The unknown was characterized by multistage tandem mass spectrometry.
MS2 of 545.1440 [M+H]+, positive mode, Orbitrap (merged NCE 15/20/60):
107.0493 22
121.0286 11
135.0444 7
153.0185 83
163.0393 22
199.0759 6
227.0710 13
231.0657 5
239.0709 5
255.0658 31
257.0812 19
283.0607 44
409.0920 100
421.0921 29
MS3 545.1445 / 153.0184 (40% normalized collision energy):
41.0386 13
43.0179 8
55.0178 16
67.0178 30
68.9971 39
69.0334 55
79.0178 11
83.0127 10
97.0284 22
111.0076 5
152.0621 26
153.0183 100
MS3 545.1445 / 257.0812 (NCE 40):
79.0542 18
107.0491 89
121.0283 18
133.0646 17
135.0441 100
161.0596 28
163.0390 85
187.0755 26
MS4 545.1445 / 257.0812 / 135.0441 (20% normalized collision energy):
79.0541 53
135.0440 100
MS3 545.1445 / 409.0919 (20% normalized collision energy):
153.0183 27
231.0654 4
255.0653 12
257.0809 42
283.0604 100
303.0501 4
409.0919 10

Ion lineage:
C30H25O10+, minus C23H20O6 gives C7H5O4+
C30H25O10+, minus C15H12O6 gives C15H13O4+, minus C7H6O2 gives C8H7O2+
C30H25O10+, minus C8H8O2 gives C22H17O8+
What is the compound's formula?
C30H24O10
Is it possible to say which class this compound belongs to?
Phenylpropanoids and polyketides > Flavonoids > Biflavonoids and polyflavonoids
Can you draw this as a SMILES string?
O=C1c2c(O)cc(O)cc2OC(c2ccc(O)cc2)C1c1c(O)cc(O)c2c1OC(c1ccc(O)cc1)C(O)C2
